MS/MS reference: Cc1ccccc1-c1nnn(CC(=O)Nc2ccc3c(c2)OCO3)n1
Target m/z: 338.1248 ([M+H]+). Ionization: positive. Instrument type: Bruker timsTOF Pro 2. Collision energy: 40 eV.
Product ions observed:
77.039:48 80.014:39 92.050:999 105.034:44 107.061:24 118.065:175 120.045:721 136.039:105 148.040:629 150.055:148
